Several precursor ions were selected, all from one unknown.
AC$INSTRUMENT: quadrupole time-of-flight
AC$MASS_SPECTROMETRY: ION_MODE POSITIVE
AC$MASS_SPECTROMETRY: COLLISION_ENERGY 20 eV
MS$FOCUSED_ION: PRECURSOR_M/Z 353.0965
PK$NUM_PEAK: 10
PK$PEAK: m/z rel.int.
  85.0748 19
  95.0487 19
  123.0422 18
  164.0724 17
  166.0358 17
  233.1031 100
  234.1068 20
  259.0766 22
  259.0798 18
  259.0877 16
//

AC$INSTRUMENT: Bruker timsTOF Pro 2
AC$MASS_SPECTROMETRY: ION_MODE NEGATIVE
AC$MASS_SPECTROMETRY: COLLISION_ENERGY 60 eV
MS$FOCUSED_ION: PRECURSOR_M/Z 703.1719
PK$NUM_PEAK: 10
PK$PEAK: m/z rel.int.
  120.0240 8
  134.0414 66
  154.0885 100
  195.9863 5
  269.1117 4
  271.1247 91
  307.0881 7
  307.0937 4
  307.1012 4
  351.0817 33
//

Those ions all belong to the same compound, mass 352.0892 from 353.0965 as [M+H]+, 352.0896 from 703.1719 as [2M-H]-.
1. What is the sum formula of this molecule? C16H17FN2O4S
2. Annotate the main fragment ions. from the [2M-H]- precursor, 134.0414 C8H5FN-
3. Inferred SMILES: N#Cc1cc(F)ccc1CS(=O)(=O)N1CC2CCCC2C1C(=O)O
